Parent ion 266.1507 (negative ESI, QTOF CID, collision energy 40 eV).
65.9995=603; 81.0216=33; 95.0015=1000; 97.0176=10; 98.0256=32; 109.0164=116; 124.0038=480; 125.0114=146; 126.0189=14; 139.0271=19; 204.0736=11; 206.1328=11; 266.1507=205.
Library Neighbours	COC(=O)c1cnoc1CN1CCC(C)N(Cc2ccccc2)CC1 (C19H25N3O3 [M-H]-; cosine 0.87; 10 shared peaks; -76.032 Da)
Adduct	[M-H]-
Formula	C13H21N3O3
Rdbe	5
Smiles	C1CN(Cc2oncc2C(=O)OC)C(C)(C)CN1C
